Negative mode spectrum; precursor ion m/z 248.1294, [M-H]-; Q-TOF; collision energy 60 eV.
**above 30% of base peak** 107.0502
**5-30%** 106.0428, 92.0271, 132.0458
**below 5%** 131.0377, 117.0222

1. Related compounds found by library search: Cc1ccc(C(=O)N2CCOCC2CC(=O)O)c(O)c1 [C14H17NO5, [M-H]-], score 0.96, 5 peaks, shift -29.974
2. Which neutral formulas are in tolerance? C14H19NO3 (+0.7 ppm), C7H19N7OS (-2.0 ppm), C7H16FN7O2 (+6.9 ppm), C12H16FN5 (-9.2 ppm); 8 CHNOPSFCl formulas within 10 ppm
3. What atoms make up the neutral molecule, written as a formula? C14H19NO3
4. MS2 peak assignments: 107.0502 C7H7O-; 106.0428 C7H6O-; 92.0271 C6H4O-
5. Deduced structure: N(C(=O)c1ccc(O)cc1C)C1CCCC1CO
